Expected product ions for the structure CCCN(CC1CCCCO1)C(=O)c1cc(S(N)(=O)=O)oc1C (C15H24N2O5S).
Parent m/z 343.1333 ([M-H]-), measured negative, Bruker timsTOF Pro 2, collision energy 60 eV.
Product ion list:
{peak(166.0868, 5) (C9H12NO2-) | peak(143.9759, 8) (C4H2NO3S-) | peak(107.0132, 2) (C6H3O2-) | peak(81.0346, 6) (C5H5O-) | peak(77.9663, 100) (NO2S-)}
Collision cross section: 188.7
